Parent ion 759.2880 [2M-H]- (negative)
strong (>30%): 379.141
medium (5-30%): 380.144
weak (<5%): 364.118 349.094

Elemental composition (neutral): C20H20N4O4
MS2 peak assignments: 379.141 C20H19N4O4-
List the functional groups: amide, methoxy, benzene ring, pyridine, pyrrolidine, pyrimidine
Top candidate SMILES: COc1ccc(C2CCCN2C(=O)c2cc3c(=O)[nH]cnc3cn2)cc1OC
Title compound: 6-[2-(3,4-dimethoxyphenyl)pyrrolidine-1-carbonyl]-3H,4H-pyrido[3,4-d]pyrimidin-4-one
MS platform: Bruker timsTOF Pro 2
Collision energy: stepped 20/40/60 eV
CCS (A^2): 275.1
